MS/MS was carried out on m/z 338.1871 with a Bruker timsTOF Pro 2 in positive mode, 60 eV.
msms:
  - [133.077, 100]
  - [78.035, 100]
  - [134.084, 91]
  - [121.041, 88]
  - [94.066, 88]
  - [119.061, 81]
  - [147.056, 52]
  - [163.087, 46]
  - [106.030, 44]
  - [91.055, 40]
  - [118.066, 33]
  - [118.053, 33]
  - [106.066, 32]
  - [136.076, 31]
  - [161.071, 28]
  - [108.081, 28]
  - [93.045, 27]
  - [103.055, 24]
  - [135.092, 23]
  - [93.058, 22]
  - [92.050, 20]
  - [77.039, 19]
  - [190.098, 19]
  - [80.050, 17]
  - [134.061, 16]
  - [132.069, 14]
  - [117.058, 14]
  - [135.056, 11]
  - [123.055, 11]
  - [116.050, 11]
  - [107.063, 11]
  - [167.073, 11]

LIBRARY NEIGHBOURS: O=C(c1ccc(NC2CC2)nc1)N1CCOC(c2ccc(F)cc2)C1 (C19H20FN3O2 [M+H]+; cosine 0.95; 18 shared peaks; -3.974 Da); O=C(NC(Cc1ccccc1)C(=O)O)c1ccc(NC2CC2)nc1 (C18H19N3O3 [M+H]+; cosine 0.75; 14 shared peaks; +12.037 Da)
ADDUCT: [M+H]+
CANDIDATE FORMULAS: C14H29Cl2N5 (-0.5 ppm), C17H24FN3O3 (-1.0 ppm), C20H23N3O2 (+2.4 ppm), C25H23N (-9.6 ppm); 30 CHNOPSFCl formulas within 10 ppm
FORMULA: C20H23N3O2
RDBE: 11
SMILES: CC1CN(C(=O)c2ccc(NC3CC3)nc2)CC(c2ccccc2)O1
